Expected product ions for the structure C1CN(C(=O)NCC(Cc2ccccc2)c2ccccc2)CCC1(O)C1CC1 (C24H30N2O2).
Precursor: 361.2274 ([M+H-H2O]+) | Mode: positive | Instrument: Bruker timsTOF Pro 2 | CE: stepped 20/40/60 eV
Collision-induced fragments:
# above 30% of base peak
91.0549, 95.0861, 124.1124, 361.2292
# 5-30%
79.0549, 82.0659, 93.0710, 117.0703
